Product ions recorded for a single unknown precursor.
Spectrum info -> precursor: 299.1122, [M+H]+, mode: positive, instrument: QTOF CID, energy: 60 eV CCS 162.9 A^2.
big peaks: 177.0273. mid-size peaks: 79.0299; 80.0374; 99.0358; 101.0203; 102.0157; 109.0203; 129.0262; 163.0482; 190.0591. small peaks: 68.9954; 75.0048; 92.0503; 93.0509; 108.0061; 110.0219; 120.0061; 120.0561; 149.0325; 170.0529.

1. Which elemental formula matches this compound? C13H13F3N4O
2. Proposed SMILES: Cc1cccc(N(C)C(=O)c2cc(C(F)(F)F)n(C)n2)n1
3. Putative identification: N,1-dimethyl-N-(6-methylpyridin-2-yl)-5-(trifluoromethyl)-1H-pyrazole-3-carboxamide
